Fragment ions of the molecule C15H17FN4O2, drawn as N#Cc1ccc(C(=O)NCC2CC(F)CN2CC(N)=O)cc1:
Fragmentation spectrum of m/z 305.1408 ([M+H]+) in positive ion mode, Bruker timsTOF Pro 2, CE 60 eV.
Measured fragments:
74.016 2
75.024 4
80.051 3
82.066 3 C5H8N+
93.058 5
94.066 34
102.035 100 C4H5FNO+
114.072 21 C6H9FN+
120.045 3
130.032 85
CCS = 174.5
